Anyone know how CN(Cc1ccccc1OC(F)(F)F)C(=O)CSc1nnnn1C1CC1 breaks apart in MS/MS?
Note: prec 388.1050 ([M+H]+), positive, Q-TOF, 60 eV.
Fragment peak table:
83.030:10 109.045:100 175.037:10[C8H6F3O+]
